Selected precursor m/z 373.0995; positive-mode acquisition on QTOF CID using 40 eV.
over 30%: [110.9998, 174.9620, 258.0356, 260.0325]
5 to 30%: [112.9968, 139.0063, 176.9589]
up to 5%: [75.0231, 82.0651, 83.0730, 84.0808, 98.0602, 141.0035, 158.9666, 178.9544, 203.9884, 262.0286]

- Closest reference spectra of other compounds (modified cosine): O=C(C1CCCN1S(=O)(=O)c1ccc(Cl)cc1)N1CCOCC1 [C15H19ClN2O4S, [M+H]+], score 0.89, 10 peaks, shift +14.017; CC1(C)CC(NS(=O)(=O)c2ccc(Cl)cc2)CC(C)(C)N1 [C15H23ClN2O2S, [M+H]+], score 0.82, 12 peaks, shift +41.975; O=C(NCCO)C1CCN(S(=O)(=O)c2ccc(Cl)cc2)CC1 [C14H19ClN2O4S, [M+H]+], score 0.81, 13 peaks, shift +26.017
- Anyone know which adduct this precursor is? [M+H]+
- Give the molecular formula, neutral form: C16H21ClN2O4S
- MS2 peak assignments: 258.0356 C11H13ClNO2S+, 174.9620 C6H4ClO2S+, 110.9998 C6H4Cl+
- What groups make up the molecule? amide, sulfonamide, benzene ring, piperidine, morpholine, aryl chloride
- Molecular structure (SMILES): O=C(C1CCCCN1S(=O)(=O)c1ccccc1Cl)N1CCOCC1
